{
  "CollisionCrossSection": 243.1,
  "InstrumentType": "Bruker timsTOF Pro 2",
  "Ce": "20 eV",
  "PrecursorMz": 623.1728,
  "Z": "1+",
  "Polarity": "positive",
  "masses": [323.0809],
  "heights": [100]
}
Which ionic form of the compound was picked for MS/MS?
[2M+Na]+
Give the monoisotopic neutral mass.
300.0910
Give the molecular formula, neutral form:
C16H13FN2O3
Which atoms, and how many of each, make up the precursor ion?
C32H26F2N4NaO6+
